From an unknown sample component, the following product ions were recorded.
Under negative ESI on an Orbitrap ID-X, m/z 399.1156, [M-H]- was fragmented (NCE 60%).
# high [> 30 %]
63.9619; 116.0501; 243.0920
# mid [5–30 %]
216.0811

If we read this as [M-H]-, the neutral should be 399.1156 + 1.0073 = 400.1229 Da.
Against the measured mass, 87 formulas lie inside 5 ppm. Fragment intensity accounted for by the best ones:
C10H25N8O3PS2 0.0 ppm, 100%
C13H22F2N4O6S +0.2 ppm, 100%
C14H26FN2O6PS -1.1 ppm, 97%
C24H20N2O2S -4.2 ppm, 100%
Rather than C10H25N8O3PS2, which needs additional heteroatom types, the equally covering C24H20N2O2S is selected (-4.2 ppm, RDBE 16).
Annotated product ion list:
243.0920 C17H11N2-, loss of C7H8O2S
116.0501 C8H6N-, loss of C16H13NO2S
63.9619 O2S-, loss of C24H19N2
Fragment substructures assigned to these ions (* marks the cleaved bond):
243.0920 *N1C=Cc2ccccc2C1c1c[nH]c2ccccc12
116.0501 *c1c[nH]c2ccccc12
Assigned: IBR2 / C24H20N2O2S / O=S(=O)(Cc1ccccc1)N1C=Cc2ccccc2C1c1c[nH]c2ccccc12
